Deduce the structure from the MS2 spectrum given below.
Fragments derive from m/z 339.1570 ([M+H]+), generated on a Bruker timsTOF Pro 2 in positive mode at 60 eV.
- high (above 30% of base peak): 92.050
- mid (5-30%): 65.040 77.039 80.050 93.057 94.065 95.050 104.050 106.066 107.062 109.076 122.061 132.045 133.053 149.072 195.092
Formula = C17H18N6O2
Groups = amide; benzene ring; pyridine
Smiles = O=C(CCNC(=O)Cn1nnc2ccccc21)NCc1cccnc1
